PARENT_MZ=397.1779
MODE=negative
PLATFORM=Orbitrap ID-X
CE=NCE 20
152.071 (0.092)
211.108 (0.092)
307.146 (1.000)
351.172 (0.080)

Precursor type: [M+HCOO]-
What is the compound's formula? C18H25FN2O4
What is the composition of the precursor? C19H26FN2O6-
Write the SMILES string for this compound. Fc1ccccc1C(O)CNC(=O)C(NC(=O)C1CCCC1)C(C)O
